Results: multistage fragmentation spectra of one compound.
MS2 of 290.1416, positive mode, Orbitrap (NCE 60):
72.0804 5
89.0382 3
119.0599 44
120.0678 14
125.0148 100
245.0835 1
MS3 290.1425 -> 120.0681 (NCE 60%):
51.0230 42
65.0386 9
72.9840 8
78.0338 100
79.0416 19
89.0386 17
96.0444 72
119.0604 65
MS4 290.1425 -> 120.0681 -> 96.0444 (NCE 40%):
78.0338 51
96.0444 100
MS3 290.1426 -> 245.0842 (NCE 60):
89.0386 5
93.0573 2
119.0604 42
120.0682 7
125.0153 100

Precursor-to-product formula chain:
C16H21ClN3+ -(C9H13ClN)-> C7H8N2+
C16H21ClN3+ -(C2H7N)-> C14H14ClN2+
Adduct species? [M+H]+
Elemental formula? C16H20ClN3
Give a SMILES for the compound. CN(C)CCN(Cc1ccc(Cl)cc1)c1ccccn1
Which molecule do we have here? Chloropyramine
